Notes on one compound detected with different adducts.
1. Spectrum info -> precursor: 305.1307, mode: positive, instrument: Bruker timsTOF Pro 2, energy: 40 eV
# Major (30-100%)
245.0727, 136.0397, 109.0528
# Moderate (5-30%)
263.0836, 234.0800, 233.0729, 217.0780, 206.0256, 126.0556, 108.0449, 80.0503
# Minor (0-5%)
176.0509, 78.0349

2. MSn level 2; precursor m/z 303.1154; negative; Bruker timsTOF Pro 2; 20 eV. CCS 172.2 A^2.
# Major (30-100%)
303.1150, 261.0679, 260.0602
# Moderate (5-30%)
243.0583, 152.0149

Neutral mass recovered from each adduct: 304.1234 from 305.1307 as [M+H]+; 304.1227 from 303.1154 as [M-H]-.
1. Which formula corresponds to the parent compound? C16H17FN2O3
2. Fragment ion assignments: from the [M+H]+ precursor, 263.0836 C13H12FN2O3+, 245.0727 C13H10FN2O2+, 136.0397 C7H6NO2+, 109.0528 C6H7NO+, 108.0449 C6H6NO+
3. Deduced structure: CC(C)Oc1cc(F)ccc1NC(=O)c1ccn(C)c(=O)c1
4. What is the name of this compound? N-[4-fluoro-2-(propan-2-yloxy)phenyl]-1-methyl-2-oxo-1,2-dihydropyridine-4-carboxamide
